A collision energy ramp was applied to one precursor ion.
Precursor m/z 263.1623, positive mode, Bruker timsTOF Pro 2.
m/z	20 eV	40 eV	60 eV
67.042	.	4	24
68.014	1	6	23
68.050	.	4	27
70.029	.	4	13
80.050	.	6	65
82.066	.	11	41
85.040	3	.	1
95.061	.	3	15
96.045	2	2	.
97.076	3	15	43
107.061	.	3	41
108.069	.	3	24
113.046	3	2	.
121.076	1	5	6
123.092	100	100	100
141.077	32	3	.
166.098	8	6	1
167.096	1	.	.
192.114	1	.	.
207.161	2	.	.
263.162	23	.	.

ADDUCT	[M+H]+
FORMULA	C12H18N6O
SMILES	CCn1nncc1C(=O)NC(C)c1cn(C)nc1C
